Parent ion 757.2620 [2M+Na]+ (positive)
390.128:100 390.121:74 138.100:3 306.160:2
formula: C20H21N3O2S
rdbe: 12
groups: amide; tertiary amine; benzene ring; pyridine; piperazine; thiophene
smiles: Cc1cccc2c(O)c(C(=O)N3CCN(Cc4cccs4)CC3)cnc12
instrument: Bruker timsTOF Pro 2
collision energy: 60 eV
ccs: 281.6
